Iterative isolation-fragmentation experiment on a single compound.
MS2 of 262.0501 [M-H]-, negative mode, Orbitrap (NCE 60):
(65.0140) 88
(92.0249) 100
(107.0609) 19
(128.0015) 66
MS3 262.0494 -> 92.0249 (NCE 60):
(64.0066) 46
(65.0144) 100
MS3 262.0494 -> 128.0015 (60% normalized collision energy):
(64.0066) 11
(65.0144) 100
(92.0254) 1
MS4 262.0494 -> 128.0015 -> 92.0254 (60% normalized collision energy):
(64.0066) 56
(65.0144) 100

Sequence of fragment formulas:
C11H9ClN5O- -(C7H7ClN2O)-> C4H2N3-
C11H9ClN5O- -(C7H6N2O)-> C4H3ClN3- -(ClH)-> C4H2N3-
FORMULA: C11H10ClN5O
SMILES: Cc1ccc(NC(=O)Nc2cncc(Cl)n2)cn1
